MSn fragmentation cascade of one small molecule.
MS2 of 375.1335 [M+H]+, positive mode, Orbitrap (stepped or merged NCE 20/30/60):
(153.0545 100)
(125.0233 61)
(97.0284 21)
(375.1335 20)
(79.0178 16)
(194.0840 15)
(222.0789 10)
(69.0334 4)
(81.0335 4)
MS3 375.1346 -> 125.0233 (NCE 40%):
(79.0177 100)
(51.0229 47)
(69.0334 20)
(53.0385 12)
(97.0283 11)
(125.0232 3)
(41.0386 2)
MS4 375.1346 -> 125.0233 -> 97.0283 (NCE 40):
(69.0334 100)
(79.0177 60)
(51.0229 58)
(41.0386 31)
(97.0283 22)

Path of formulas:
C22H19N2O4+ -(C16H14N2O)-> C6H5O3+ -(CO)-> C5H5O2+
Q: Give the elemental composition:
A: C22H18N2O4
Q: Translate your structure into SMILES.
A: CCOC(=O)c1ccc(COc2ccc(-c3cnc4ccccc4n3)cc2)o1
